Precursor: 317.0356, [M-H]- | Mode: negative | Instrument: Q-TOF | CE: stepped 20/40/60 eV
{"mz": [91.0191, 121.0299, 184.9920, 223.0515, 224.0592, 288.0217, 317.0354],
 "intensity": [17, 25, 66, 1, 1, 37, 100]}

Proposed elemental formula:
C13H10N4O4S
Groups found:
aniline nitrogen, sulfonamide, benzene ring
2D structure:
c1cc(NS(=O)(=O)c2ccc3c(c2)OCO3)cc2nn[nH]c12
